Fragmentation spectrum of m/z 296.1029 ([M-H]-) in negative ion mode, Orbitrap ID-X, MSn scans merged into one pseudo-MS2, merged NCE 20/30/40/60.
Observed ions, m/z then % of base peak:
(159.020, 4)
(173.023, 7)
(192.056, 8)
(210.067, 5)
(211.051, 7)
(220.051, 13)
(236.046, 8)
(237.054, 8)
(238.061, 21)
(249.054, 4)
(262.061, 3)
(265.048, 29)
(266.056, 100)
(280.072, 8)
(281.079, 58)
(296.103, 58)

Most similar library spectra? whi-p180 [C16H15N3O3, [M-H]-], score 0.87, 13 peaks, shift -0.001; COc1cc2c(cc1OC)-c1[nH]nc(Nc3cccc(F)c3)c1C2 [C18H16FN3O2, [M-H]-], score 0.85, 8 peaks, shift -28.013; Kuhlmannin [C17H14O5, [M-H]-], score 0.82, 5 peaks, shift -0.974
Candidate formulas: C12H19F3NO2P (-1.3 ppm), C16H15N3O3 (-3.9 ppm), C8H17ClFN7O2 (-4.9 ppm); 17 CHNOPSFCl formulas within 5 ppm
Which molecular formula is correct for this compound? C16H15N3O3
What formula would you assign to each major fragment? 281.079 C15H11N3O3-; 280.072 C15H10N3O3-; 266.056 C14H8N3O3-; 265.048 C14H7N3O3-; 262.061 C15H8N3O2-; 238.061 C13H8N3O2-; 236.046 C13H6N3O2-; 220.051 C13H6N3O-
Functional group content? phenol; methoxy; aniline nitrogen; benzene ring; pyrimidine
Translate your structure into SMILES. COc1cc2ncnc(Nc3ccc(O)cc3)c2cc1OC
Which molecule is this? JANEX-1
